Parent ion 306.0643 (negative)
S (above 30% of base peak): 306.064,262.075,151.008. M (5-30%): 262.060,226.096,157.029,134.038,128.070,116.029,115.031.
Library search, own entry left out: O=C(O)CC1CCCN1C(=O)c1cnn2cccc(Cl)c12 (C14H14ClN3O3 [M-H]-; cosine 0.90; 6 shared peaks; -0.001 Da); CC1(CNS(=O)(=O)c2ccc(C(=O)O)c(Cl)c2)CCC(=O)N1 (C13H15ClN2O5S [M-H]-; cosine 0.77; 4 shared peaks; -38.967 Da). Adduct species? [M-H]-. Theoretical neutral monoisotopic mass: 307.0724. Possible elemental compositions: C10H12F3N5OS (+0.4 ppm), C14H14ClN3O3 (-2.6 ppm), C14H17Cl2F2N (+3.1 ppm), C11H21Cl2F2NS (-7.8 ppm); 58 CHNOPSFCl formulas within 10 ppm. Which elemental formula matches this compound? C14H14ClN3O3. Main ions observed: 262.075 C13H13ClN3O-, 226.096 C13H12N3O-, 128.070 C6H10NO2-. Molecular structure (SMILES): O=C(O)C1CCCN(C(=O)c2cnn3cccc(Cl)c23)C1. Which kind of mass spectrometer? Bruker timsTOF Pro 2. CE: stepped 20/40/60 eV. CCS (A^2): 178.1.
